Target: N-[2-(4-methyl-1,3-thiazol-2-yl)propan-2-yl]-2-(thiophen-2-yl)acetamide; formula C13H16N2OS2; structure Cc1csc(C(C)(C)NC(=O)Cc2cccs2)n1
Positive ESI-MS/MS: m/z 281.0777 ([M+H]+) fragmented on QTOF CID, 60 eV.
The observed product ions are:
68.050=6 [C4H6N+],70.996=5,72.004=5,73.011=32,85.011=2 [C4H5S+],97.011=13 [C5H5S+],99.027=3 [C5H7S+],100.022=30 [C4H6NS+],106.066=2,112.022=21 [C5H6NS+],124.022=7 [C6H6NS+],125.030=4 [C6H7NS+],140.053=100 [C7H10NS+]
CCS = 161.7
